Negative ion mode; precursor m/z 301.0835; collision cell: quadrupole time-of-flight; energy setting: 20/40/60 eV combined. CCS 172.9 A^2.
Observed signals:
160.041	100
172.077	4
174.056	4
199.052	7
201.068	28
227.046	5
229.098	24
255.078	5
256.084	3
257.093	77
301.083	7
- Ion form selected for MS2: [M-H]-
- Neutral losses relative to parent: CO2 (carbon dioxide) to 257.093
- Formula: C15H14N2O5
- Which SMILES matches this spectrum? CN1C(=O)c2ccc(C(=O)N3CCCC3C(=O)O)cc2C1=O
- Common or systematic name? (2S)-1-(2-methyl-1,3-dioxo-2,3-dihydro-1H-isoindole-5-carbonyl)pyrrolidine-2-carboxylic acid
